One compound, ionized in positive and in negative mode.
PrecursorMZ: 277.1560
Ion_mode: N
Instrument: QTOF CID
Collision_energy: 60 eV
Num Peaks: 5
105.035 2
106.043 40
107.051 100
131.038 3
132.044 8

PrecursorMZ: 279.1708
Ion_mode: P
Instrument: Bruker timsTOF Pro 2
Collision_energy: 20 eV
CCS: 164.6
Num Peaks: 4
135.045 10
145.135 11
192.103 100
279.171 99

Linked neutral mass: 278.1633 from 277.1560 as [M-H]-, 278.1635 from 279.1708 as [M+H]+
1. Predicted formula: C15H22N2O3
2. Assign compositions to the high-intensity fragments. from the [M+H]+ precursor, 192.103 C11H14NO2+; 145.135 C7H17N2O+; 135.045 C8H7O2+
3. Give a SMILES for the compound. C1COCCN1CCCNC(=O)c1cccc(C)c1O
4. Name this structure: 2-hydroxy-3-methyl-N-[3-(morpholin-4-yl)propyl]benzamide
